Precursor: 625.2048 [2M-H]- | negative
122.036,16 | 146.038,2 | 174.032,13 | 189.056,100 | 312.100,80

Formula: C16H15N3O4
Smiles: COc1ccc2c(CC(=O)NCc3cc[nH]n3)cc(=O)oc2c1
Instrument: Bruker timsTOF Pro 2
Collision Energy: 20/40/60 eV combined
Ccs: 221.4
